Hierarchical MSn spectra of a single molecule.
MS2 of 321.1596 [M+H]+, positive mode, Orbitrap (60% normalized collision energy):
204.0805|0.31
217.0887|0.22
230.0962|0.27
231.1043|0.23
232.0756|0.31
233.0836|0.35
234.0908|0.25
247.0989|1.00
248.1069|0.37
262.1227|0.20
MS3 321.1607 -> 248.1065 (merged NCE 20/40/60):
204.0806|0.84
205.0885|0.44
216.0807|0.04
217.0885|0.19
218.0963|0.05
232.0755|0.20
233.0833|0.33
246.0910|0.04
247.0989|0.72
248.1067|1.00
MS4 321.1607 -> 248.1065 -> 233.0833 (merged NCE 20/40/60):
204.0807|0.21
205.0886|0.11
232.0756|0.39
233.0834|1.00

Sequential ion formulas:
C20H21N2O2+ -(C3H7NO)-> C17H14NO+ -(CH3)-> C16H11NO+
formula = C20H20N2O2
smiles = COc1cccc(-c2[nH]c3ccccc3c2C2CCC(=O)N2C)c1
